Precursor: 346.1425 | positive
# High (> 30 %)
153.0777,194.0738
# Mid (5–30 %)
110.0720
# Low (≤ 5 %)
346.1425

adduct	[M+H]+
neutral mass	345.1356
candidate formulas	C13H25ClFNO6 (-0.6 ppm), C17H20ClN5O (-1.2 ppm), C14H23ClF3NO3 (+9.8 ppm); 62 CHNOPSFCl formulas within 10 ppm
formula	C17H20ClN5O
precursor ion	C17H21ClN5O+
smiles	CCn1ncnc1CNC(=O)N1CC=C(c2cccc(Cl)c2)CC1
instrument	Bruker timsTOF Pro 2
collision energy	20 eV
ccs	191.9
